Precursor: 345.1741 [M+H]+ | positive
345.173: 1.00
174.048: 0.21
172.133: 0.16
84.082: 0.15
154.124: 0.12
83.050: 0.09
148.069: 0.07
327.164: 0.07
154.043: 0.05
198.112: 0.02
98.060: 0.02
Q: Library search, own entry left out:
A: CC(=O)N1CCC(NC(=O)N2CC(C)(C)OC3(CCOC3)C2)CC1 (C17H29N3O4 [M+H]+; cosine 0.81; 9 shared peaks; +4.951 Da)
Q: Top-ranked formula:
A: C15H22F2N4O3
Q: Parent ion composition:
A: C15H23F2N4O3+
Q: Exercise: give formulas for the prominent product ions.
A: 327.164 C15H21F2N4O2+, 174.048 C6H6F2N3O+, 172.133 C9H18NO2+, 154.124 C9H16NO+, 148.069 C5H8F2N3+, 84.082 C5H10N+, 83.050 C5H7O+
Q: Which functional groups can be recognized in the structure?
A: urea, morpholine, pyrazole
Q: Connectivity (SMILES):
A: CC1(C)CN(C(=O)Nc2ccn(CC(F)F)n2)CC2(CCOC2)O1
Q: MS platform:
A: Bruker timsTOF Pro 2
Q: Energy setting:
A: stepped 20/40/60 eV
Q: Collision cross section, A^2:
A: 179.3
